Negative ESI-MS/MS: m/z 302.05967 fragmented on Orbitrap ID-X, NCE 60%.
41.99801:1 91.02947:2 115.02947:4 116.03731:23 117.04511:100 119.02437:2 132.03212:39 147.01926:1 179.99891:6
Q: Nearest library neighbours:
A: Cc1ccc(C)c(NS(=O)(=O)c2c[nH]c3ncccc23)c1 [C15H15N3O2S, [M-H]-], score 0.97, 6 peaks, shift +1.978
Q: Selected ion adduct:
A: [M-H]-
Q: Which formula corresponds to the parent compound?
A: C14H13N3O3S
Q: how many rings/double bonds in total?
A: 10
Q: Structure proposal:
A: COc1ccccc1NS(=O)(=O)c1c[nH]c2ncccc12
